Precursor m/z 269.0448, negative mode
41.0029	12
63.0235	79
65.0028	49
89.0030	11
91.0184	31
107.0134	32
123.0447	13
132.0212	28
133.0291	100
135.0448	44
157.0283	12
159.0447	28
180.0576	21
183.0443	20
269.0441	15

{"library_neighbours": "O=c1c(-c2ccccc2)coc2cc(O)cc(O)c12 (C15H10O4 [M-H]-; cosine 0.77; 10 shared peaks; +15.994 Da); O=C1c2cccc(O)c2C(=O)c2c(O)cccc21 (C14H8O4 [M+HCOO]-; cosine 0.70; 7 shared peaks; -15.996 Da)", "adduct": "[M-H]-", "candidate_formulas": "C9H11N4O4P (+1.1 ppm), C8H13ClF2N4S (+1.2 ppm), C9H3FN10 (-2.0 ppm), C15H10O5 (-2.8 ppm), C8H15FN2O3S2 (+4.7 ppm); 18 CHNOPSFCl formulas within 5 ppm", "formula": "C15H10O5", "fragments": "135.0448 C8H7O2-; 133.0291 C8H5O2-; 63.0235 C5H3-", "class": "Phenylpropanoids and polyketides > Isoflavonoids > Isoflav-2-enes", "np_class": "Shikimates and Phenylpropanoids / Isoflavonoids / Isoflavones", "name": "genistein", "smiles": "O=c1c(-c2ccc(O)cc2)coc2cc(O)cc(O)c12", "main_family": "Fabaceae", "instrument": "Orbitrap ID-X", "collision_energy": "NCE 60"}
